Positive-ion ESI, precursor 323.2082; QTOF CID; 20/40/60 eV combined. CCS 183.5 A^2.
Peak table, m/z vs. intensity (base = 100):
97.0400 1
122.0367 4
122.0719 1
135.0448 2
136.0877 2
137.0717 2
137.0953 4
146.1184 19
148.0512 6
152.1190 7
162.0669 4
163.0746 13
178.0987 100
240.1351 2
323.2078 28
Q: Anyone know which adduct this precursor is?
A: [M+H]+
Q: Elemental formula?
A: C16H26N4O3
Q: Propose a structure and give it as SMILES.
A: CC(C)(C)c1ncc(NC(=O)NCC2(CCO)CCOC2)cn1
